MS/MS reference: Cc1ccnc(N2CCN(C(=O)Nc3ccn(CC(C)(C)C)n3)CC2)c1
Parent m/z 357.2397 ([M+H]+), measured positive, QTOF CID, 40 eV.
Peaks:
135.0924, 100; 110.0352, 93; 180.1139, 39; 178.1347, 35; 155.1182, 16; 108.0809, 11; 204.1136, 11; 161.1144, 9; 89.0445, 8; 161.1085, 8
CCS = 265.2
